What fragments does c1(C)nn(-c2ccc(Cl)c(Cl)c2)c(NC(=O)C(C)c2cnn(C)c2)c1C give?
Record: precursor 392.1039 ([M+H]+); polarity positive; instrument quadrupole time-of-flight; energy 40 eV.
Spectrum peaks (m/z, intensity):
109.0769; 0.48 [C6H9N2+] / 179.0380; 0.03 / 180.0455; 0.13 / 188.0034; 0.04 / 197.9878; 0.05 / 199.9897; 0.02 / 200.9984; 0.04 / 215.0144; 0.02 / 239.0148; 0.03 [C11H9Cl2N2+] / 256.0409; 1.00 [C11H12Cl2N3+] / 282.0205; 0.04 [C12H10Cl2N3O+]
CCS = 188.5
